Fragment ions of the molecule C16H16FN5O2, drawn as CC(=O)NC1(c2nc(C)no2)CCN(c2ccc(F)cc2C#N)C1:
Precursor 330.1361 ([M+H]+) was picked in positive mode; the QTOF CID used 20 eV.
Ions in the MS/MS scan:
204.0940  100
246.1046  3
271.0993  6
288.1258  47
330.1325  74
CCS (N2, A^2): 173.8
